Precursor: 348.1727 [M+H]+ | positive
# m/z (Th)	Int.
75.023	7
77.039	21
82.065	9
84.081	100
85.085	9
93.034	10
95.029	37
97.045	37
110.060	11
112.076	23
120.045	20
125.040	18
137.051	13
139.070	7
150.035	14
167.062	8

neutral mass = 347.1645
formula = C18H22FN3O3
fragments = 112.076 C6H10NO+, 97.045 C6H6F+, 95.029 C6H4F+, 84.081 C5H10N+, 77.039 C6H5+
diagnostic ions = 84.081 = tetrahydropyridinium (piperidine type), 77.039 = phenyl
rdbe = 9
smiles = CCCC(=O)N1CCCC(c2nc(COc3ccccc3F)no2)C1
instrument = Bruker timsTOF Pro 2
collision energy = 60 eV
ccs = 175.3
